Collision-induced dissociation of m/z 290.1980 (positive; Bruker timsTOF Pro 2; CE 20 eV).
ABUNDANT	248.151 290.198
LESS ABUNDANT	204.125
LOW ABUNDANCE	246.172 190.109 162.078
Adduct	[M+H]+
Fragments	248.151 C12H18N5O+, 246.172 C13H20N5+, 204.125 C10H14N5+
Neutral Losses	C3H6 (propene) to 248.151
Formula	C15H23N5O
Name	2-methyl-4-[4-(propan-2-yl)-5-(1H-pyrrol-2-yl)-4H-1,2,4-triazol-3-yl]-1,4-oxazepane
Smiles	C1C(C)OCCCN1c1nnc(-c2ccc[nH]2)n1C(C)C
